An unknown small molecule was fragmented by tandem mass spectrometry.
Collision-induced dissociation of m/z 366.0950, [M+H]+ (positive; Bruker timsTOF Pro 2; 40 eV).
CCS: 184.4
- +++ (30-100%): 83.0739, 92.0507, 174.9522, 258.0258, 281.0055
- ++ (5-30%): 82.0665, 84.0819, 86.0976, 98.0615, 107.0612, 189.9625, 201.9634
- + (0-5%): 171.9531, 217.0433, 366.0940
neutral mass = 365.0868
formula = C16H19N3O3S2
rdbe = 9
groups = amide; sulfonamide; pyridine; piperidine; thiophene
smiles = C1CCCN(S(=O)(=O)c2ccsc2C(=O)NCc2cccnc2)C1
